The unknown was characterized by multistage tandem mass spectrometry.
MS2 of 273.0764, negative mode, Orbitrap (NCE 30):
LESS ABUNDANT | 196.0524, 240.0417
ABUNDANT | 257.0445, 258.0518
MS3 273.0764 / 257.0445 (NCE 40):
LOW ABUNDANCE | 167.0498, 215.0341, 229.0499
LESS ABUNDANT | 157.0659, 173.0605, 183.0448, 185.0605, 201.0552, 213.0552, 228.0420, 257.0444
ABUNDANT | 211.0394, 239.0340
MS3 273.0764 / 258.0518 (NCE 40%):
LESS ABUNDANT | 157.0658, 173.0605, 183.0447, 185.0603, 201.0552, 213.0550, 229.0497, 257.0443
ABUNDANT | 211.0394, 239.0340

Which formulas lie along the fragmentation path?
C15H13O5-, minus CH4 gives C14H9O5-
C15H13O5-, minus CH3 gives C14H10O5-
Question: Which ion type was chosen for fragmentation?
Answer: [M-H]-
Question: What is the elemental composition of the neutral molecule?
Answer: C15H14O5
Question: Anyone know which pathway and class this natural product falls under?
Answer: Shikimates and Phenylpropanoids; Stilbenoids; Monomeric stilbenes
Question: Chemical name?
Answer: (E)-4-Methoxystilbene-3,3',5,5'-tetrol
Question: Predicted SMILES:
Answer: COc1c(O)cc(C=Cc2cc(O)cc(O)c2)cc1O
Question: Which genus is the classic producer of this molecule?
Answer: Yucca
